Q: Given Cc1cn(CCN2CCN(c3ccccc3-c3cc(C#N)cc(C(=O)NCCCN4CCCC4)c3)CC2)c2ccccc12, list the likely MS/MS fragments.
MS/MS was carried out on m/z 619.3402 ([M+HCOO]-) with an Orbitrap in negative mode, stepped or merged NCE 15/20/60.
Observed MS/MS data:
strong (>30%): 573.3328 130.0657
weak (<5%): 193.0764
